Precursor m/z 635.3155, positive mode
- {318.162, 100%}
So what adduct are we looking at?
[2M+H]+
Empirical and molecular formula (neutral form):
C17H20FN3O2
Instrument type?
Bruker timsTOF Pro 2
CE:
20 eV
CCS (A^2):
252.3
